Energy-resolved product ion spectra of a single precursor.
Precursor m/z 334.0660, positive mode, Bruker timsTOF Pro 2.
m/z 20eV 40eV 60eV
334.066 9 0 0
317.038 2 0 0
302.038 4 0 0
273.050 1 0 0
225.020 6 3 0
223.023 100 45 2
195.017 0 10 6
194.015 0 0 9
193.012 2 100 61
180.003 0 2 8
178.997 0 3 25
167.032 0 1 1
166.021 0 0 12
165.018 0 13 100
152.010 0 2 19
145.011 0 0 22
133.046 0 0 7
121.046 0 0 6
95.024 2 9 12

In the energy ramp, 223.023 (C11H8FO2S+) starts as the base peak and 165.018 (C9H6FS+) ends as it.
- Which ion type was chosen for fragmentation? [M+H]+
- Write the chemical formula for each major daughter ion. 223.023 C11H8FO2S+; 193.012 C10H6FOS+; 178.997 C9H4FOS+; 165.018 C9H6FS+; 145.011 C9H5S+; 95.024 C4H3N2O+
- Give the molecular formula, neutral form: C15H12FN3O3S
- Elucidated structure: COC(=O)c1sc2cccc(F)c2c1CNC(=O)c1cnc[nH]1
- What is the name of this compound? methyl 4-fluoro-3-{[(1H-imidazol-5-yl)formamido]methyl}-1-benzothiophene-2-carboxylate
